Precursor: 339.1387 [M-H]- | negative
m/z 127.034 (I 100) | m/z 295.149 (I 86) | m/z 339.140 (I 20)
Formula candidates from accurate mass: C16H24N2O4S (+0.9 ppm), C11H22ClF5N4 (+1.9 ppm), C10H25N6O3PS (+3.9 ppm), C16H21FN2O5 (+7.4 ppm); 58 CHNOPSFCl formulas within 10 ppm
Formula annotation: C16H24N2O4S
Can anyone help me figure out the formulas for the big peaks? 295.149 C15H23N2O2S-; 127.034 C5H7N2S-
What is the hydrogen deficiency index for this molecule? 6
SMILES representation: C(=O)(NCc1nc(C(=O)O)c(C)s1)C(O)C1CCCCCCC1
MS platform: Bruker timsTOF Pro 2
CE: 20 eV
CCS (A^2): 182.8
